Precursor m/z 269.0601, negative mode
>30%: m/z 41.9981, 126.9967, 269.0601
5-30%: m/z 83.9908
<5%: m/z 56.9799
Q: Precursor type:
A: [M-H]-
Q: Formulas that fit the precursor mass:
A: C11H14N2O4S (-0.2 ppm), C14H11ClN4 (+0.6 ppm), C8H15FN2O5S (-4.4 ppm), C12H15FN2S2 (+4.8 ppm); 17 CHNOPSFCl formulas within 5 ppm
Q: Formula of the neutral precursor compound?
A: C11H14N2O4S
Q: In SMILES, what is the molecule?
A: O=C(NCC1(C(=O)O)CCOCC1)c1cscn1
Q: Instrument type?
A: Orbitrap ID-X
Q: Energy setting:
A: merged NCE 20/30/60
